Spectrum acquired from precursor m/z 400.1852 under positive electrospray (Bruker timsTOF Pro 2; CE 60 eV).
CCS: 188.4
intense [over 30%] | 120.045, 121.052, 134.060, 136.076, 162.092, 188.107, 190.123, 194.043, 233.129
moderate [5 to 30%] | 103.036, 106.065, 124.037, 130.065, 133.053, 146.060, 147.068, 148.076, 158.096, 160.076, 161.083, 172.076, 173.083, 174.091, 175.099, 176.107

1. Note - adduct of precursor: [M+H]+
2. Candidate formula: C19H24F3N3O3
3. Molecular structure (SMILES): COc1ccccc1N1CCC(CNC(=O)C2CCC(C(F)(F)F)NC2=O)C1
